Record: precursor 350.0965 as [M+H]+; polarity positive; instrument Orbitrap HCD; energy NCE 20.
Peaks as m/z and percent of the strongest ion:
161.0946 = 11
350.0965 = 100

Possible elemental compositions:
C16H16FN3O3S (-1.2 ppm), C11H17ClFN7OS (+1.3 ppm), C11H16F5N3O2S (+2.5 ppm), C10H22Cl2FN5OS (-4.0 ppm); 48 CHNOPSFCl formulas within 5 ppm
Molecular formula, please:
C16H16FN3O3S
Main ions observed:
161.0946 C9H11N3+
Structural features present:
methoxy; aniline nitrogen; sulfonamide; benzene ring; imidazole; aryl fluoride
Proposed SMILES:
CCn1cnc2cc(NS(=O)(=O)c3ccc(OC)c(F)c3)ccc21
